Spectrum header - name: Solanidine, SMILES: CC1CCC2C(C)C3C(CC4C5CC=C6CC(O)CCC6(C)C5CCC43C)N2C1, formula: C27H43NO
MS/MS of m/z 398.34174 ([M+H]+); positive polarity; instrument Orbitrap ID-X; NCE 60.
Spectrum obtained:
strong (>30%): 98.09583 [C6H12N+] 398.34119 [C27H44NO+]
weak (<5%): 81.06932 [C6H9+] 126.12711 [C8H16N+]
